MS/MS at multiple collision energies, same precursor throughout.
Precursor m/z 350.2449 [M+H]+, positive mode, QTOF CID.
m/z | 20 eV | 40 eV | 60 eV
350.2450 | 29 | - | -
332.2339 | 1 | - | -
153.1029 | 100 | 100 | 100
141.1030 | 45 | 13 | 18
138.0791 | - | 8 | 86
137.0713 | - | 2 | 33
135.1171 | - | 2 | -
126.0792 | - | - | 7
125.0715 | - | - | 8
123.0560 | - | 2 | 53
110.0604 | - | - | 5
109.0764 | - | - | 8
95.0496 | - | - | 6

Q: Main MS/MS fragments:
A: 153.1029 C8H13N2O+; 141.1030 C7H13N2O+; 138.0791 C7H10N2O+; 137.0713 C7H9N2O+; 123.0560 C6H7N2O+
Q: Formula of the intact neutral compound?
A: C19H31N3O3
Q: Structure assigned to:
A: 3-cyclohexyl-N-[(3-ethyl-5-methoxy-1-methyl-1H-pyrazol-4-yl)methyl]-3-hydroxycyclobutane-1-carboxamide
Q: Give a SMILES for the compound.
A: CCc1nn(C)c(OC)c1CNC(=O)C1CC(O)(C2CCCCC2)C1
